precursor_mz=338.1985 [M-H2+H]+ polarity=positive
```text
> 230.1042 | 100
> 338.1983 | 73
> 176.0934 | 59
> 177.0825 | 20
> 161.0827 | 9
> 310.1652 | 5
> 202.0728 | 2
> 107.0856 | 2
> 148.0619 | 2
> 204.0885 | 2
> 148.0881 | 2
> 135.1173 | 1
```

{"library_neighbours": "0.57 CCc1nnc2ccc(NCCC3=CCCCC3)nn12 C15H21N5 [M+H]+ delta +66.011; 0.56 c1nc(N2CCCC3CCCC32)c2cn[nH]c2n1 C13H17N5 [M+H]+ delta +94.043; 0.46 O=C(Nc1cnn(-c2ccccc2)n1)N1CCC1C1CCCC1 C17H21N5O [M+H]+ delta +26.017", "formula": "C19H25N5O", "smiles": "Nc1nc(C2CC2)ncc1-c1noc(C2CCC3CCCCC3C2)n1", "instrument": "Bruker timsTOF Pro 2", "collision_energy": "40 eV", "ccs": "192.7"}
